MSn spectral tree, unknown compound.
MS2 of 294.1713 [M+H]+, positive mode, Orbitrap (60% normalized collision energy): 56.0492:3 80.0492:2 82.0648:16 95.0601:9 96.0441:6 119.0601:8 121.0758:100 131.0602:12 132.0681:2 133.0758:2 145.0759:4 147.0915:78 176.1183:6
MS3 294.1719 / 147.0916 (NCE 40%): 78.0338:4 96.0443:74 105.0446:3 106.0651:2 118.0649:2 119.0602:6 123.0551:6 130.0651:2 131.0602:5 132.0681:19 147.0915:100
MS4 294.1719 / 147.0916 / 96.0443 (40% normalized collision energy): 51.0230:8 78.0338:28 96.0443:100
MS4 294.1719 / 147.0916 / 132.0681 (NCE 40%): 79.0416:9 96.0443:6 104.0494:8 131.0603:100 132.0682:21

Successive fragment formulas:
C17H20N5+, minus C8H9N3 gives C9H11N2+, minus CH3 gives C8H8N2+
1. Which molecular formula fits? C17H19N5
2. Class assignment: Piperazines
3. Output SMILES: c1ccc(N2CCN(Cc3nc4ccccc4[nH]3)CC2)nc1
